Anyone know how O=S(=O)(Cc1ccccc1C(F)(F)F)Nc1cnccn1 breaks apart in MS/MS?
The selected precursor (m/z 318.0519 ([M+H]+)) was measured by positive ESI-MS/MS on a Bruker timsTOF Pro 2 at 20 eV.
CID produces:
83.060:4 142.008:14 159.043:78 207.073:3 214.078:34 227.081:4 234.084:14 254.090:100 318.052:88
